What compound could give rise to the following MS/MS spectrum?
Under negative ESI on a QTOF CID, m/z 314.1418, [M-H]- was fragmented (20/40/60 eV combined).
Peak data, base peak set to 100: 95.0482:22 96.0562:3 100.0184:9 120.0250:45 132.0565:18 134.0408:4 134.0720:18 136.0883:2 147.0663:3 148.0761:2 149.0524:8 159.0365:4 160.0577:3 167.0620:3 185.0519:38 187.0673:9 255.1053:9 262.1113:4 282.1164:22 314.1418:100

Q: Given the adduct [M-H]-, what is the neutral mass? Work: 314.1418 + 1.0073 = 315.1491 Da.
Candidates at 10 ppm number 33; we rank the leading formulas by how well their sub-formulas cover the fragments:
C16H18FN5O -1.5 ppm, 99%
C11H21N7O2S +4.2 ppm, 86%
C14H23FN3O2P -6.7 ppm, 76%
C13H19F2N5O2 -5.1 ppm, 74%
C9H26N5O3PS -1.0 ppm, 73%
On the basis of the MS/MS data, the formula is C16H18FN5O (-1.5 ppm; 10 rings and double bonds).
Key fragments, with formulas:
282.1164 C15H13FN5-, loss of methanol (CH4O)
185.0519 C11H6FN2-, loss of C5H11N3O
132.0565 C7H6N3-, loss of C9H11FN2O
120.0250 C7H3FN-, loss of C9H14N4O
95.0482 C6H7O-, loss of C10H10FN5
Bond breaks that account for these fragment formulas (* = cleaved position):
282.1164 *C1CC(c2nc(C)n[nH]2)N(Cc2ccc(C#N)c(F)c2)C1
120.0250 *c1ccc(C#N)c(F)c1
Our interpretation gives 2-fluoro-4-{[(2S,4R)-4-methoxy-2-(3-methyl-1H-1,2,4-triazol-5-yl)pyrrolidin-1-yl]methyl}benzonitrile (C16H18FN5O): COC1CC(c2nc(C)n[nH]2)N(Cc2ccc(C#N)c(F)c2)C1
Because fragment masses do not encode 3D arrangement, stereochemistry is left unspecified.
